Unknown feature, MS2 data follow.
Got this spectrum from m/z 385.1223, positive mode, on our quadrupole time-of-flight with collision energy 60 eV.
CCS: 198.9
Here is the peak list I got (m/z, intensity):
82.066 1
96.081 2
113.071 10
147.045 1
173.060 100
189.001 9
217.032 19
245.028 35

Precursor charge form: [M+H]+. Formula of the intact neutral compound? C20H20N2O4S. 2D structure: O=C1CC2(CCN(C(=O)c3ccc(-c4ccc5c(c4)OCCO5)s3)C2)CN1.
